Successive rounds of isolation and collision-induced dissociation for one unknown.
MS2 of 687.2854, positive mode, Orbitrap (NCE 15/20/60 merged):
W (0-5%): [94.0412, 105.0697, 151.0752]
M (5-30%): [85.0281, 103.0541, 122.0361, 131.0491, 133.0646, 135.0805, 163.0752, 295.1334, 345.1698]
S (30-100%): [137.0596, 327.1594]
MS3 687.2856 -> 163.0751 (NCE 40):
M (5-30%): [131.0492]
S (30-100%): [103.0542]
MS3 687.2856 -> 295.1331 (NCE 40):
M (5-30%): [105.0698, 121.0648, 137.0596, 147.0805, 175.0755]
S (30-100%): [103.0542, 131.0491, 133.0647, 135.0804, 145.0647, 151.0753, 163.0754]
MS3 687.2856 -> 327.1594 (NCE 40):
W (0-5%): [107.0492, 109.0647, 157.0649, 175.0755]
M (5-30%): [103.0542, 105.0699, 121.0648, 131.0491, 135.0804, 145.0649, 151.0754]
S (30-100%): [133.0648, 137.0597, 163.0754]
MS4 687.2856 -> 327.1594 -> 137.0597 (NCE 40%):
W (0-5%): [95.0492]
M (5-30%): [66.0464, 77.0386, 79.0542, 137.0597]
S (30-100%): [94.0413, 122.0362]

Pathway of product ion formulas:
C32H47O16+ -(C22H36O14)-> C10H11O2+
C32H47O16+ -(C13H28O13)-> C19H19O3+
C32H47O16+ -(C12H24O12)-> C20H23O4+ -(C12H14O2)-> C8H9O2+
adduct	[M+H]+
formula	C32H46O16
class	Lignans, neolignans and related compounds / Lignan glycosides
name	Secoisolariciresinol diglucoside
smiles	COc1cc(CC(COC2OC(CO)C(O)C(O)C2O)C(COC2OC(CO)C(O)C(O)C2O)Cc2ccc(O)c(OC)c2)ccc1O
reported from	Linum usitatissimum
